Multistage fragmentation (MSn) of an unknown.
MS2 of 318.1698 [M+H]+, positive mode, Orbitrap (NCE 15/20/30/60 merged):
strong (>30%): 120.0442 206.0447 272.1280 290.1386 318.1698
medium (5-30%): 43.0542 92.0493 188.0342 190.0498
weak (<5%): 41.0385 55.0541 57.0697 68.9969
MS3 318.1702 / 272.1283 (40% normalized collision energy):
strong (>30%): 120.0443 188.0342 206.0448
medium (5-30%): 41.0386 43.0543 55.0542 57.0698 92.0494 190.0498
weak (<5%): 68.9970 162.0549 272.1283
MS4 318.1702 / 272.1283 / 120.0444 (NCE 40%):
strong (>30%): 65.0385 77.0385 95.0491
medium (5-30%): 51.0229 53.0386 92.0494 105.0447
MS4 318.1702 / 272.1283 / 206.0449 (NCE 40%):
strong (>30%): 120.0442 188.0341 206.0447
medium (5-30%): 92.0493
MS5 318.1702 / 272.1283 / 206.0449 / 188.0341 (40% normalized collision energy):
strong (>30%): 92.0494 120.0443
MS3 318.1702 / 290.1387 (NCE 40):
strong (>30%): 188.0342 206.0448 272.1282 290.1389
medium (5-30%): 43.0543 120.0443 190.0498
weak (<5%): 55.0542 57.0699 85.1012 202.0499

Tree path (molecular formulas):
C18H24NO4+, minus C2H6O gives C16H18NO3+
C18H24NO4+, minus C2H4 gives C16H20NO4+
- Determine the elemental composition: C18H23NO4
- SMILES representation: CCCCCCn1c(=O)c(C(=O)OCC)c(O)c2ccccc21
- Which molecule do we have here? Ethyl 1-hexyl-4-hydroxy-2-oxo-1,2-dihydro-3-quinolinecarboxylate
